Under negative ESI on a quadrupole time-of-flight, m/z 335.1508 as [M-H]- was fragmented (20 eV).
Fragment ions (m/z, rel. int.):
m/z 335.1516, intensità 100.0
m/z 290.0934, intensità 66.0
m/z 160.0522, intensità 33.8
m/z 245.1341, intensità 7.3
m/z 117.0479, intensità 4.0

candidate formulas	C14H21ClN8 (+0.9 ppm), C19H20N4O2 (-1.6 ppm), C18H24O6 (+2.3 ppm), C11H22ClFN8O (-2.5 ppm), C11H21FN6O5 (+6.9 ppm); 43 CHNOPSFCl formulas within 10 ppm
formula	C19H20N4O2
fragments	290.0934 C17H12N3O2-; 160.0522 C8H6N3O-; 117.0479 C7H5N2-
smiles	CN(C)C(=O)C(Cc1ccccc1)NC(=O)c1cccc2cn[nH]c12
